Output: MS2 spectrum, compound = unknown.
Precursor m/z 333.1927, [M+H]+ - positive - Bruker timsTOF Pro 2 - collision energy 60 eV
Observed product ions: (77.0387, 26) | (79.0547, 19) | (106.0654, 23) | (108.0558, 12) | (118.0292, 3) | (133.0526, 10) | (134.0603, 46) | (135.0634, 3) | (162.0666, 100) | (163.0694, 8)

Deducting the [M+H]+ adduct from the precursor gives 333.1927 - 1.0073 = 332.1854 Da.
Taking C17H24N4O3 from the 26 candidates at 10 ppm (+1.8 ppm error, RDBE 8).
Observed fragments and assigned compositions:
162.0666 C8H8N3O+, loss of C9H17NO2
134.0603 C8H8NO+, loss of C9H17N3O2
108.0558 C5H6N3+, loss of C12H19NO3
106.0654 C7H8N+, loss of C10H17N3O3
79.0547 C6H7+, loss of C11H18N4O3
Possible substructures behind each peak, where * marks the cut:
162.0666 *Cc1c(C)[nH]c2ccnn2c1=O
Structure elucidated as Cc1[nH]c2ccnn2c(=O)c1CC(=O)N1CCOCC1CC(C)C; its formula is C17H24N4O3.
